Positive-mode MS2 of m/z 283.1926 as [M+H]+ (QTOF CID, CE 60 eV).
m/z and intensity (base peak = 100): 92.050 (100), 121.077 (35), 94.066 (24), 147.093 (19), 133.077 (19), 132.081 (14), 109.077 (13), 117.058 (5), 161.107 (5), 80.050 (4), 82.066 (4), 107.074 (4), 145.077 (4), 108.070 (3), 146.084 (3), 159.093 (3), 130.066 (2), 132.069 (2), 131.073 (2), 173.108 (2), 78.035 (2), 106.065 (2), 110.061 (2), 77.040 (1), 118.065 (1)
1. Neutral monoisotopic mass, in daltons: 282.1844
2. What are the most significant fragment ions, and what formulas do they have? 147.093 C9H11N2+, 133.077 C8H9N2+, 132.081 C9H10N+, 121.077 C7H9N2+, 117.058 C8H7N+, 109.077 C6H9N2+, 94.066 C6H8N+, 92.050 C6H6N+
3. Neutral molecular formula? C17H22N4
4. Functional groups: tertiary amine; aniline nitrogen; pyridine; pyrrolidine
5. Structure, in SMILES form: Cc1ccnc(NCC2CCN(Cc3cccnc3)C2)c1
